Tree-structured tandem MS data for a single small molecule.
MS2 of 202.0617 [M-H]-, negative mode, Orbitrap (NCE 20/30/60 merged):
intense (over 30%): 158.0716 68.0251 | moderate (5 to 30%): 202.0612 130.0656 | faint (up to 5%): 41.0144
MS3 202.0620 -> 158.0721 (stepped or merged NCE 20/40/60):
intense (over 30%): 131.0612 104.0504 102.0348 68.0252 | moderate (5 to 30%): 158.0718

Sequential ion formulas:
C10H8N3O2- -(CO2)-> C9H8N3-
Formula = C10H9N3O2
Smiles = n1ccn(Cc2cccc(C(=O)O)c2)n1
